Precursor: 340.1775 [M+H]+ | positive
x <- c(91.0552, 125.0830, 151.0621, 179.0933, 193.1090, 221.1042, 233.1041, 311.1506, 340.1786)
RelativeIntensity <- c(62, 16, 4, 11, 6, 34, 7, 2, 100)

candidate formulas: C10H23ClFN9O (+1.2 ppm), C18H21N5O2 (+2.1 ppm), C18H29NOS2 (+3.4 ppm), C14H29NO6S (-3.9 ppm), C16H20F3N5 (+9.3 ppm); 33 CHNOPSFCl formulas within 10 ppm
formula: C18H21N5O2
fragments: 233.1041 C11H13N4O2+, 221.1042 C10H13N4O2+, 193.1090 C9H13N4O+, 179.0933 C8H11N4O+, 151.0621 C6H7N4O+, 125.0830 C5H9N4+, 91.0552 C7H7+
smiles: O=C(Nc1nncn1C1CC1)C1CCC(=O)N(Cc2ccccc2)C1
instrument: Bruker timsTOF Pro 2
collision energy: 20/40/60 eV combined
ccs: 170.1
